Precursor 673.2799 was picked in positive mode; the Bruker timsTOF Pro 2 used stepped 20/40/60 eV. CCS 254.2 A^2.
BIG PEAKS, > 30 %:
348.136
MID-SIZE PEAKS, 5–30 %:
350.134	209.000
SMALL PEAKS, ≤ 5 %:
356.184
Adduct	[2M+Na]+
Formula	C15H23N3O3S
Smiles	CC(NC(=O)CS(=O)(=O)c1nccn1C)C1CC2CCC1C2
Name	N-(1-{bicyclo[2.2.1]heptan-2-yl}ethyl)-2-[(1-methyl-1H-imidazol-2-yl)sulfonyl]acetamide
